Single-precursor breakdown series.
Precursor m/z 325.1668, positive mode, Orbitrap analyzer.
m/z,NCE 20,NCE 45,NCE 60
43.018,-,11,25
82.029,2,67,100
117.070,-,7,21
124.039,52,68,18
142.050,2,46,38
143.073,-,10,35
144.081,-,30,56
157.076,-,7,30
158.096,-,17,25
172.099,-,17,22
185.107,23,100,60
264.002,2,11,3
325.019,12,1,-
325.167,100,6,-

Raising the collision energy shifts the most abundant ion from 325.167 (C18H21N4O2+) to 82.029 (C4H4NO+).
- Precursor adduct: [M+H]+
- Can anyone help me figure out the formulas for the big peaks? 185.107 C12H13N2+, 172.099 C11H12N2+, 157.076 C10H9N2+, 124.039 C6H6NO2+, 82.029 C4H4NO+, 43.018 C2H3O+
- What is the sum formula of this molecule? C18H20N4O2
- SMILES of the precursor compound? Cc1noc(C)c1C(=O)NCCc1ccc(-c2cnn(C)c2)cc1
